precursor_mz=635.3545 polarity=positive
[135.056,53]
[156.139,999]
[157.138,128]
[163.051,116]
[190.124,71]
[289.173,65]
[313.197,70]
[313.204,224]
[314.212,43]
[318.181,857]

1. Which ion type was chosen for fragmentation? [2M+H]+
2. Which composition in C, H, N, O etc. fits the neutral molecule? C17H23N3O3
3. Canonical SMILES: O=C(NCC(=O)N1CCCC1C1CCOCC1)c1cccnc1
4. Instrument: Bruker timsTOF Pro 2
5. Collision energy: 40 eV
6. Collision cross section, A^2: 240.8
